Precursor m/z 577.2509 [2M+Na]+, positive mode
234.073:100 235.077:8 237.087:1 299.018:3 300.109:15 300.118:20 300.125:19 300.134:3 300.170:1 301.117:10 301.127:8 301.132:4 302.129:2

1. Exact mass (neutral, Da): 277.1314
2. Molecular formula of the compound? C15H19NO4
3. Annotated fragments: 300.118 C15H19NNaO4+, 234.073 C10H13NNaO4+
4. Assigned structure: CC(C)CC(C(=O)O)N1C(=O)C2C3C=CC(C3)C2C1=O
5. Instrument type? Bruker timsTOF Pro 2
6. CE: 40 eV
7. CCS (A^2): 236.7
